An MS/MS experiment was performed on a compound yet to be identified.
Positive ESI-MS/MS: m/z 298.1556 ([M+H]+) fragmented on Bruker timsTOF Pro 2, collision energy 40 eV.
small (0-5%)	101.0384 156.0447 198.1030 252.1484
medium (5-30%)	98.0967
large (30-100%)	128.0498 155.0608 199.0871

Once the [M+H]+ adduct is accounted for, M = 298.1556 - 1.0073 = 297.1483 Da.
Tolerance 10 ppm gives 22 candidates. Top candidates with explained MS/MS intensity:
C10H19N9S -0.3 ppm, 56%
C8H21FN7O2P +1.6 ppm, 99%
C17H19N3O2 +2.0 ppm, 99%
C10H16FN9O +7.2 ppm, 80%
Parsimony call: C17H19N3O2 (+2.0 ppm, RDBE 10) beats C8H21FN7O2P, which covers the fragments equally but needs more heteroatom kinds.
Sub-formulas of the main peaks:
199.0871 C12H11N2O+, loss of C5H9NO
156.0447 C10H6NO+, loss of C7H14N2O
155.0608 C10H7N2+, loss of C7H13NO2
128.0498 C9H6N+, loss of C8H14N2O2
98.0967 C6H12N+, loss of C11H8N2O2
Substructure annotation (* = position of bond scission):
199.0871 *CCN(*)C(=O)c1nccc2ccccc12
156.0447 *C(=O)c1nccc2ccccc12
128.0498 *c1nccc2ccccc12
The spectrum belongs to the C17H19N3O2 compound CC(C)C1C(=O)NCCN1C(=O)c1nccc2ccccc12.
